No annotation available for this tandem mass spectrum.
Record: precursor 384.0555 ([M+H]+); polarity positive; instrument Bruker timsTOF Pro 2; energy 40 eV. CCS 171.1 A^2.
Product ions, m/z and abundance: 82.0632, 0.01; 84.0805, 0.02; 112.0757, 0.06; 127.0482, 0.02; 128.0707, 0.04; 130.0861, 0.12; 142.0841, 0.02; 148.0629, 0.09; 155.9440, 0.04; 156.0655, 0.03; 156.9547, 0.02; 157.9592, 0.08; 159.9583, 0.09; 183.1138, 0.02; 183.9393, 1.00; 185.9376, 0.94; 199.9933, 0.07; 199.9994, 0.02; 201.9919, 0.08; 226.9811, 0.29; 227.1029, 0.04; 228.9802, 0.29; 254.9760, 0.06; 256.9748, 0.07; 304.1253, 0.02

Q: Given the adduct [M+H]+, what is the neutral mass? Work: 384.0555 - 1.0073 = 383.0482 Da.
Allowing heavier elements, C15H18BrN3O4 fits at +0.4 ppm (RDBE 8).
My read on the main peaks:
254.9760 C9H8BrN2O2+, loss of C6H11NO2
226.9811 C8H8BrN2O+, loss of C7H11NO3
183.9393 C6H3BrNO+, loss of C9H16N2O3
157.9592 C5H5BrN+, loss of C10H14N2O4
148.0629 C8H8N2O+, loss of C7H11BrNO3
130.0861 C6H12NO2+, loss of C9H7BrN2O2
112.0757 C6H10NO+, loss of C9H9BrN2O3
The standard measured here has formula C15H18BrN3O4 and structure CN(CC(=O)N1CCC(C(=O)O)CC1)C(=O)c1ccncc1Br.
